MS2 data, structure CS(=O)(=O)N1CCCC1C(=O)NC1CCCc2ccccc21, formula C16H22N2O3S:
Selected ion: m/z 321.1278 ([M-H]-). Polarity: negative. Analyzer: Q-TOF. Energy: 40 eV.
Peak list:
63.962   9, 78.988   9, 111.057   4, 113.073   100, 243.148   19
